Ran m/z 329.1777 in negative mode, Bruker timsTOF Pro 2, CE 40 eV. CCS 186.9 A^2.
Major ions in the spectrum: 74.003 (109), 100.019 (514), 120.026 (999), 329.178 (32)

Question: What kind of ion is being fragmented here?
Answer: [M-H]-
Question: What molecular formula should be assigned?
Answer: C18H23FN4O
Question: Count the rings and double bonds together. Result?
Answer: 9
Question: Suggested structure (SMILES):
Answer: CN1CCC(N2CCC(NC(=O)c3ccc(F)c(C#N)c3)C2)CC1
Question: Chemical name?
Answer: 3-cyano-4-fluoro-N-[1-(1-methylpiperidin-4-yl)pyrrolidin-3-yl]benzamide
